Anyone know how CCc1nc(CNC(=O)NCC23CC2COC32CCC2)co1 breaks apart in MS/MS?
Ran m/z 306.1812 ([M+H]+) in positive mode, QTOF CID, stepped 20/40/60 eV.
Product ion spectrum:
masses: [77.040,82.066,91.056,93.071,107.086,108.082,109.102,110.061,117.071,119.087,127.088,136.113,137.097,153.067,154.124,306.182]
heights: [3,36,18,5,2,3,3,100,2,10,75,11,3,29,4,17]
ion: ["C6H5+","C5H8N+","C7H7+","C7H9+","C8H11+","C7H10N+","C8H13+","C6H8NO+","C9H9+","C9H11+","C6H11N2O+","C9H14N+","C9H13O+","C7H9N2O2+","C9H16NO+","C16H24N3O3+"]
